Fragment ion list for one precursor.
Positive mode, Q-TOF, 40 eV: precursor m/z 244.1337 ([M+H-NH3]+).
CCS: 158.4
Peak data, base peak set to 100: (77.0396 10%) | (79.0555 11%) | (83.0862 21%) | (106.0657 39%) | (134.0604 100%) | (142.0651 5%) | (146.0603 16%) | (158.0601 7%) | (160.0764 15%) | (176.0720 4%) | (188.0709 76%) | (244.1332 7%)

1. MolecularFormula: C15H20N2O2
2. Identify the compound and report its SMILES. Cc1cccc(NC(=O)C2CC(C)(C)C2)c1C(N)=O
